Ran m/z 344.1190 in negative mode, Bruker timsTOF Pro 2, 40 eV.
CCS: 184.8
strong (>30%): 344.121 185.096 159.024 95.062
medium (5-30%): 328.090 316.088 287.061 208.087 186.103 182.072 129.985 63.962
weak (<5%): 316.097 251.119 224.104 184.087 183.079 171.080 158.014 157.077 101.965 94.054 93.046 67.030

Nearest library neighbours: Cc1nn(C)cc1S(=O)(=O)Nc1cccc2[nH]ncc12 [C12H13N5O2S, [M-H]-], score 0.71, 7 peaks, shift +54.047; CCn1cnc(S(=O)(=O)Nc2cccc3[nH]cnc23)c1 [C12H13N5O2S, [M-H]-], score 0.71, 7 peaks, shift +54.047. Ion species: [M-H]-. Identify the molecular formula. C16H19N5O2S. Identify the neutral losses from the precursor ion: C2H4 (ethylene) to 316.088. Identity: 1-ethyl-N-[1-methyl-3-(2-methylphenyl)-1H-pyrazol-5-yl]-1H-pyrazole-4-sulfonamide. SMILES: CCn1cc(S(=O)(=O)Nc2cc(-c3ccccc3C)nn2C)cn1.
